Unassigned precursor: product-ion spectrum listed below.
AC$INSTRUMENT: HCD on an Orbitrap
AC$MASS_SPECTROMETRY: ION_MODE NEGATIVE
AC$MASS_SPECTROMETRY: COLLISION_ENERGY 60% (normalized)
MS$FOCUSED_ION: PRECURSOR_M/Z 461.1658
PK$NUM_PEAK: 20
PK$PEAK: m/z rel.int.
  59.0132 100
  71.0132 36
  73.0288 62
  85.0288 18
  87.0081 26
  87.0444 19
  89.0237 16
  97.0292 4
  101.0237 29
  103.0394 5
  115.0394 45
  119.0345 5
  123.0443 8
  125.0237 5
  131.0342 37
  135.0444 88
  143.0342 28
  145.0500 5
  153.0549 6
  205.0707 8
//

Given [M-H]-, one obtains M = 461.1658 + 1.0073 = 462.1731 Da.
Q: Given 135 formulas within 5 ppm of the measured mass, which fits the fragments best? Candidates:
C14H23FN10O7 -1.0 ppm, 100%
C20H30O12 -1.4 ppm, 100%
C17H22N10O6 +1.5 ppm, 100%
Tie-break: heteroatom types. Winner C20H30O12 (-1.4 ppm, RDBE 6); runner-up C17H22N10O6 needs more element kinds.
Annotated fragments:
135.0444 C8H7O2-, loss of C12H22O10
131.0342 C5H7O4-, loss of C15H22O8
115.0394 C5H7O3-, loss of C15H22O9
73.0288 C3H5O2-, loss of C17H24O10
59.0132 C2H3O2-, loss of C18H26O10; acetate or sugar cross-ring ion
Give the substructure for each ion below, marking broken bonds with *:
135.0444 *CCc1ccc(O)c(O)c1
115.0394 *C(C)C(O)C(O)C(*)O
73.0288 *OC(C)C(*)O
Compound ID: Forsythoside E; molecular formula C20H30O12; SMILES CC1OC(OCC2OC(OCCc3ccc(O)c(O)c3)C(O)C(O)C2O)C(O)C(O)C1O
Biosynthetic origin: Shikimates and Phenylpropanoids / Phenylethanoids (C6-C2) / Phenylethanoids
